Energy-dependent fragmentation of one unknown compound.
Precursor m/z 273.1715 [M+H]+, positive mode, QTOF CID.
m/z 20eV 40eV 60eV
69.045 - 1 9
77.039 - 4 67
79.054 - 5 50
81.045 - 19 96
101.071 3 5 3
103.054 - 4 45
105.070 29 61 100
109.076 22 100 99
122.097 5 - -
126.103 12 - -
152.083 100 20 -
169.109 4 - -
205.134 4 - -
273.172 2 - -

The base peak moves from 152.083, C7H10N3O+, at the lowest energy to 105.070, C8H9+, at the highest.
Formula	C15H20N4O
Smiles	CC(NC(=O)NCCCn1cccn1)c1ccccc1
